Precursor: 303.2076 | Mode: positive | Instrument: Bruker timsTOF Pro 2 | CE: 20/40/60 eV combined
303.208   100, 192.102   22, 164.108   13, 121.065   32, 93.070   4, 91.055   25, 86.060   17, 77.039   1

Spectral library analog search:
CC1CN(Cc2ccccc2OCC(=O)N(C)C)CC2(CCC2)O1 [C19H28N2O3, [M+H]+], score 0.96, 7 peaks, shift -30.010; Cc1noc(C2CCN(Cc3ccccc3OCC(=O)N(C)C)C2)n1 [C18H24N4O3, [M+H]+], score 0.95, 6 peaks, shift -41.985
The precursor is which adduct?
[M+H]+
Best-fit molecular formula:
C18H26N2O2
Composition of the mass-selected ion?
C18H27N2O2+
Exercise: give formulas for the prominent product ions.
192.102 C11H14NO2+, 121.065 C8H9O+, 91.055 C7H7+
Which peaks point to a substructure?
91.055 = benzyl/tropylium
Structure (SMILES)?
C=CC1CCN(Cc2ccccc2OCC(=O)N(C)C)CC1
Compound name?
2-{2-[(4-ethenylpiperidin-1-yl)methyl]phenoxy}-N,N-dimethylacetamide
